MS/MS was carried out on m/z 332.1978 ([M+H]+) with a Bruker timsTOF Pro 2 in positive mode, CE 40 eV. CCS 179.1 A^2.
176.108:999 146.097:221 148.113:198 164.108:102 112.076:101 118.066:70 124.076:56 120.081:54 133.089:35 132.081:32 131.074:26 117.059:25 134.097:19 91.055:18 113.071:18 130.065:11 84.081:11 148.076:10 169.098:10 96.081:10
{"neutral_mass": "331.1896", "formula": "C18H25N3O3", "smiles": "O=C1CCCCC(C(=O)NCc2ccccc2N2CCOCC2)N1"}
